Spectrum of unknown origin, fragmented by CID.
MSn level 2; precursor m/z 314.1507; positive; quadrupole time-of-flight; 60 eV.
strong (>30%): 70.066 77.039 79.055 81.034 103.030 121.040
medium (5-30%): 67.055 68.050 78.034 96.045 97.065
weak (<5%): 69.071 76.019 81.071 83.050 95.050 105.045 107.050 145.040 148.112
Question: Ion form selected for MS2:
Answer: [M+H]+
Question: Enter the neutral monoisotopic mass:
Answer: 313.1426
Question: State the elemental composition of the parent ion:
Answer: C17H20N3O3+
Question: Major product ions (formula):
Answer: 103.030 C6H3N2+; 79.055 C6H7+; 77.039 C6H5+
Question: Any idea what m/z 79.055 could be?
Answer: C6H7+
Question: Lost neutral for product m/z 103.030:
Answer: C11H17NO3
Question: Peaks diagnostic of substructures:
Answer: 70.066 = pyrrolinium (proline/pyrrolidine immonium)
Question: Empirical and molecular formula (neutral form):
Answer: C17H19N3O3
Question: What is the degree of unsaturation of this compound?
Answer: 10
Question: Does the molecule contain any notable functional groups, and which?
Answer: amide; nitrile; pyridine; pyrrolidine
Question: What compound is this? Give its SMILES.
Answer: N#Cc1ccc(OC2CCN(C(=O)C3CC4CCC3O4)C2)nc1
